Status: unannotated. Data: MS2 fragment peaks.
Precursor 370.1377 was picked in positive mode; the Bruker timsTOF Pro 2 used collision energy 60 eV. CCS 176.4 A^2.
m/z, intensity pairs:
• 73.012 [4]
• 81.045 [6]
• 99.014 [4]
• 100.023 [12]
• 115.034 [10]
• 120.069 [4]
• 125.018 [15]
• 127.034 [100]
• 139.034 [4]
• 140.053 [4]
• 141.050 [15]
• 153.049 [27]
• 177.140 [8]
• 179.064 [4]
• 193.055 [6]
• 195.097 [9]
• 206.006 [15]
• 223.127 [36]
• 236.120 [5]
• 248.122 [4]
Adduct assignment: [M+H]+. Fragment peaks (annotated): 223.127 C12H19N2S+, 177.140 C11H17N2+, 153.049 C7H9N2S+, 141.050 C6H9N2S+, 127.034 C5H7N2S+, 125.018 C5H5N2S+, 100.023 C4H6NS+, 81.045 C4H5N2+. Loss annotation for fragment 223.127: C3H5N3O2S. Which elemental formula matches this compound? C15H23N5O2S2. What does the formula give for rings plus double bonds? 7. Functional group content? sulfonamide, piperidine, imidazole, thiazole. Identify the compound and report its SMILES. Cc1nc(N2CCC(CCCn3ccnc3)CC2)sc1S(N)(=O)=O.
